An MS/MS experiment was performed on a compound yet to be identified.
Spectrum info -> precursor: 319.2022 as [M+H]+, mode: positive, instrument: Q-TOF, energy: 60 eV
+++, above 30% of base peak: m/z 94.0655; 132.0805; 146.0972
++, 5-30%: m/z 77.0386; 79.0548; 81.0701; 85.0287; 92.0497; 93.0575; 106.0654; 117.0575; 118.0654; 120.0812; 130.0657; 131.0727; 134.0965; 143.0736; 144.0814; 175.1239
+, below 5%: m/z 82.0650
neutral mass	318.1943
precursor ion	C18H27N2O3+
fragments	146.0972 C10H12N+; 132.0805 C9H10N+; 130.0657 C9H8N+; 94.0655 C6H8N+; 81.0701 C6H9+
formula	C18H26N2O3
rdbe	7
groups	amide, alcohol, pyridine, piperidine
name	1-{4-hydroxy-4-[(pyridin-4-yl)methyl]piperidin-1-yl}-3-(oxolan-2-yl)propan-1-one
smiles	O=C(CCC1CCCO1)N1CCC(O)(Cc2ccncc2)CC1
